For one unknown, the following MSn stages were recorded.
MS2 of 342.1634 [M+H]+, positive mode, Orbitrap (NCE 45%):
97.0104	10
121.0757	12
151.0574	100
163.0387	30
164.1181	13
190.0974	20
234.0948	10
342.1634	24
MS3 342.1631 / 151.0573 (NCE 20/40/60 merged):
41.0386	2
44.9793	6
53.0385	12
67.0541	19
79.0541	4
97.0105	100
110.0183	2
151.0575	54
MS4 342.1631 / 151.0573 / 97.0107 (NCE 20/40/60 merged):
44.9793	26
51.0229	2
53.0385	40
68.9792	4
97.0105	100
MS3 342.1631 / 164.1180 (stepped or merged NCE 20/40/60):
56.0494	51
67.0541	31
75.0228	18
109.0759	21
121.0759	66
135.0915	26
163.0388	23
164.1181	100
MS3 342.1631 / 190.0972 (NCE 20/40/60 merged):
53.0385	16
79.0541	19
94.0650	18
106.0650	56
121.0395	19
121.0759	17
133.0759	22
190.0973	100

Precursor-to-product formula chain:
C19H24N3OS+, minus C10H13N3O gives C9H11S+, minus C4H6 gives C5H5S+
C19H24N3OS+, minus C10H10OS gives C9H14N3+
C19H24N3OS+, minus C9H12S gives C10H12N3O+
1. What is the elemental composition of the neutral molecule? C19H23N3OS
2. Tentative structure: O=C(N1CCn2nc3c(c2C1)CCC3)C1(c2cccs2)CCCC1
